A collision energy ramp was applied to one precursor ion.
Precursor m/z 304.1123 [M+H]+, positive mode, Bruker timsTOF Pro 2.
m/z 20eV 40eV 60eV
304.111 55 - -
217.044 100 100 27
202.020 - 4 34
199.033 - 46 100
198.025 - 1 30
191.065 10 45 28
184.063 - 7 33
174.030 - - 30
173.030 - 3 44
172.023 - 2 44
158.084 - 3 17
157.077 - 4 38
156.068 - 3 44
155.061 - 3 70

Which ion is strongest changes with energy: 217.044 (C11H9N2OS+) at the low end, 199.033 (C11H7N2S+) at the high end.
Formula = C15H17N3O2S
Smiles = Cc1ccc(-c2ncccc2NC(=O)NC2(CO)CC2)s1
Name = 3-[1-(hydroxymethyl)cyclopropyl]-1-[2-(5-methylthiophen-2-yl)pyridin-3-yl]urea
